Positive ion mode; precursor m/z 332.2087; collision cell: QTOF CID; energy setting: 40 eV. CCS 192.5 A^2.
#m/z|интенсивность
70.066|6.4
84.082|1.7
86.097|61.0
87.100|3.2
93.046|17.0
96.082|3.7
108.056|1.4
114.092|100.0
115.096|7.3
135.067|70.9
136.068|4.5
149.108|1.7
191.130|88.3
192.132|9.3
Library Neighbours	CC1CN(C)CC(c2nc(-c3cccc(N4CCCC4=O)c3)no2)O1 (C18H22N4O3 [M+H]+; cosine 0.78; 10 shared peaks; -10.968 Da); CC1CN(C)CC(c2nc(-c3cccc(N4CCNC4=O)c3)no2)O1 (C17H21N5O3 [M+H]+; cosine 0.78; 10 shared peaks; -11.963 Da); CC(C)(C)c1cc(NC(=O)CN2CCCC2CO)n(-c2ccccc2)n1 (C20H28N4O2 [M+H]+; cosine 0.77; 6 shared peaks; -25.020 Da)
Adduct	[M+H]+
Candidate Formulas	C14H26FN5O3 (-1.6 ppm), C17H25N5O2 (+1.8 ppm), C16H30ClN3O2 (-3.7 ppm), C15H24F3N5 (+9.2 ppm); 17 CHNOPSFCl formulas within 10 ppm
Formula	C17H25N5O2
Precursor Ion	C17H26N5O2+
Smiles	CC1CN(C)CC(c2nc(-c3ccc(NC(C)(C)C)cn3)no2)O1
